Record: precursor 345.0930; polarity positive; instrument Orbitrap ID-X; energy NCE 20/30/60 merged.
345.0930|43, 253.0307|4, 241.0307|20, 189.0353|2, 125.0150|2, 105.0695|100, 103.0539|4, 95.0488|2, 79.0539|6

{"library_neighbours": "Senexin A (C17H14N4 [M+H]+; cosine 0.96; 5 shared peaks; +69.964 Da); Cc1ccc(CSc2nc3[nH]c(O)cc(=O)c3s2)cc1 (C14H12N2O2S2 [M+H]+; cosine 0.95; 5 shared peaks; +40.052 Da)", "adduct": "[M+H]+", "neutral_mass": "344.0862", "formula": "C17H17ClN4S", "diagnostic_ions": "125.0150 = chlorobenzyl", "rdbe": "11", "smiles": "c1ccc(C)c(CSc2nnc(Cc3ccc(Cl)cc3)n2N)c1", "name": "3-(4-chlorobenzyl)-5-[(2-methylbenzyl)sulfanyl]-4H-1,2,4-triazol-4-amine"}
